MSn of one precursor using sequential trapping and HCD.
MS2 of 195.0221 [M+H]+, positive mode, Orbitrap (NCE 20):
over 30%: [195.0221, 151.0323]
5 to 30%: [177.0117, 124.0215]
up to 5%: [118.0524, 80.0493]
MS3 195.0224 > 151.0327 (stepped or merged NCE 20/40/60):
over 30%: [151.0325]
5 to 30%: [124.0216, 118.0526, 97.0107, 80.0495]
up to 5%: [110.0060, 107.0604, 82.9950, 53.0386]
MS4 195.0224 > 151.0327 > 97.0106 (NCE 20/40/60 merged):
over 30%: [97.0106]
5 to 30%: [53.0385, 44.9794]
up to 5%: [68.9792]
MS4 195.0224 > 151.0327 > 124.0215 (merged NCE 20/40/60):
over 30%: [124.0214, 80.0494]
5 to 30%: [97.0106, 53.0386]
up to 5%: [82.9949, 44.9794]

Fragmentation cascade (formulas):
C8H7N2O2S+ -(CO2)-> C7H7N2S+ -(C2H2N2)-> C5H5S+
C8H7N2O2S+ -(CO2)-> C7H7N2S+ -(CHN)-> C6H6NS+
1. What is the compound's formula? C8H6N2O2S
2. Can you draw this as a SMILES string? OC(=O)c1ccc(-c2ccn[nH]2)s1
